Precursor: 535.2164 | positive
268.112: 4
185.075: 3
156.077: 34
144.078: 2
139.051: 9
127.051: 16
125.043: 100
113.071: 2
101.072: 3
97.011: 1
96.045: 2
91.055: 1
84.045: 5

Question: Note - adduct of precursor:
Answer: [2M+H]+
Question: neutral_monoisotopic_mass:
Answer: 267.1041
Question: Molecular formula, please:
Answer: C12H17N3O2S
Question: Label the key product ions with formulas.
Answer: 156.077 C6H10N3O2+, 127.051 C5H7N2O2+, 125.043 C7H9S+
Question: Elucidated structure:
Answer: CCc1ccc(CNC(=O)NC2CNC(=O)C2)s1
Question: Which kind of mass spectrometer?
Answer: Bruker timsTOF Pro 2
Question: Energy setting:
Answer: 40 eV
Question: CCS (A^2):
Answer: 220.2
